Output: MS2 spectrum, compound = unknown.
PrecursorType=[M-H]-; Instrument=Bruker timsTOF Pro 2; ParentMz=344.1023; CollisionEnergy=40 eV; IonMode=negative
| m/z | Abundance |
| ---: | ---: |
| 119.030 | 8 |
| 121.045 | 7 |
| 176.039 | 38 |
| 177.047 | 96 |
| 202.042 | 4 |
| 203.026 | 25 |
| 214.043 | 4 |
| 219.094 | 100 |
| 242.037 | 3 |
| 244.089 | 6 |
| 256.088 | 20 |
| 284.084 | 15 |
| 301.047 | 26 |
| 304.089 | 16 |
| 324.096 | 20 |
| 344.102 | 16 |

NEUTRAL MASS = 345.1100
PRECURSOR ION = C15H14F4N3O2-
FRAGMENTS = 256.088 C14H11FN3O-; 219.094 C12H12FN2O-; 203.026 C10H4FN2O2-; 177.047 C9H6FN2O-; 176.039 C9H5FN2O-
FORMULA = C15H15F4N3O2
RDBE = 8
GROUPS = amide; benzene ring; pyrazole; trifluoromethyl; aryl fluoride
SMILES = CC(C)n1[nH]c(-c2ccc(F)cc2)c(C(=O)NCC(F)(F)F)c1=O
